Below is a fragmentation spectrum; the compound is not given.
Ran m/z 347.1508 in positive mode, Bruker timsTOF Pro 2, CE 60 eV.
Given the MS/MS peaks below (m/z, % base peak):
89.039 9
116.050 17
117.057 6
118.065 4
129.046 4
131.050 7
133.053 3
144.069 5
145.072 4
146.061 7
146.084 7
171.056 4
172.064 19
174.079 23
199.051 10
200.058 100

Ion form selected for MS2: [M+H]+. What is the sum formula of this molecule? C20H18N4O2. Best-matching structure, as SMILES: COc1ccccc1-c1nn(C)cc1C(=O)NCc1cccc(C#N)c1. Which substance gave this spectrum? N-[(3-cyanophenyl)methyl]-3-(2-methoxyphenyl)-1-methyl-1H-pyrazole-4-carboxamide.
